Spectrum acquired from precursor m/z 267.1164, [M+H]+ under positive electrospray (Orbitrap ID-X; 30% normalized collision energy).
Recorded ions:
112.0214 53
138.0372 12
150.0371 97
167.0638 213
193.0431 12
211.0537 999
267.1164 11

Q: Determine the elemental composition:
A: C13H18N2O2S
Q: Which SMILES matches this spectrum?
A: CC(C)(C)OC(=O)N1CC(Sc2ccccn2)C1
Q: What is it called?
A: TERT-BUTYL 3-(PYRIDIN-2-YLTHIO)AZETIDINE-1-CARBOXYLATE
